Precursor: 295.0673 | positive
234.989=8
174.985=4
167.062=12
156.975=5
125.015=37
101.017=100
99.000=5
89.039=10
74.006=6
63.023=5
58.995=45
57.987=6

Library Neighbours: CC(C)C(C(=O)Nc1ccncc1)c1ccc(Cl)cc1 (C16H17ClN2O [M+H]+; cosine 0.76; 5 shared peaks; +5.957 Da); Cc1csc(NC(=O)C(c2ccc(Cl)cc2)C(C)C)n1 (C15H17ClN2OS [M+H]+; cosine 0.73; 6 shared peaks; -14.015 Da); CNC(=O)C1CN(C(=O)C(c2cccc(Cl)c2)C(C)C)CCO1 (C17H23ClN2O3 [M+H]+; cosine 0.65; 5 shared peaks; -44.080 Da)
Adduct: [M+H]+
Candidate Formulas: C7H14F4N4S2 (+1.4 ppm), C14H15ClN2OS (+2.3 ppm), C7H14F3N2O5P (+2.7 ppm), C12H8F6N2 (+2.9 ppm), C10H5F3N8 (+3.7 ppm); 33 CHNOPSFCl formulas within 5 ppm
Formula: C14H15ClN2OS
Fragments: 167.062 C10H12Cl+, 125.015 C7H6Cl+, 101.017 C3H5N2S+, 89.039 C7H5+, 63.023 C5H3+
Diagnostic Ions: 125.015 = chlorobenzyl
Smiles: c1cc(C(C(=O)Nc2nccs2)C(C)C)ccc1Cl
Name: 4-CMTB
Instrument: Orbitrap ID-X, MSn scans merged into one pseudo-MS2
Collision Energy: NCE 20/30/40/60 merged
